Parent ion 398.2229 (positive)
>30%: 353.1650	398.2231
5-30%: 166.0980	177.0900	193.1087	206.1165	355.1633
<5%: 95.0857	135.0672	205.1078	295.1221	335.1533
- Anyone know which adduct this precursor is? [M+H]+
- Monoisotopic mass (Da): 397.2148
- Which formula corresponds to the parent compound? C18H31N5O3S
- Precursor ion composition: C18H32N5O3S+
- Which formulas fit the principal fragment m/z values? 353.1650 C16H25N4O3S+, 295.1221 C13H19N4O2S+, 193.1087 C9H13N4O+, 166.0980 C8H12N3O+, 95.0857 C7H11+
- Structure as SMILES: CN(C)CC1CC(O)CN1c1cc(NCC2(C)CCS(=O)(=O)CC2)ncn1
- Which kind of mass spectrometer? Bruker timsTOF Pro 2
- Which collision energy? stepped 20/40/60 eV
- Collision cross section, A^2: 201.6
